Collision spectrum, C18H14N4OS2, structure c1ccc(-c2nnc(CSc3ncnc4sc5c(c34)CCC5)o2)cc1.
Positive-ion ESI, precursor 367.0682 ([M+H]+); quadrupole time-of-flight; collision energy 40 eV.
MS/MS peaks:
**mid-size peaks** 77.039 [C6H5+] / 173.017 [C9H5N2S+] / 187.033 / 188.039 / 189.048 / 190.056 / 192.989 [C8H5N2S2+] / 203.015 / 205.997 [C9H6N2S2+] / 207.004 [C9H7N2S2+] / 214.044 / 217.044 / 223.017 / 247.024 / 334.088
**big peaks** 103.054 / 105.034 / 208.013 [C9H8N2S2+] / 221.021 [C10H9N2S2+] / 249.016
Collision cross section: 186.7
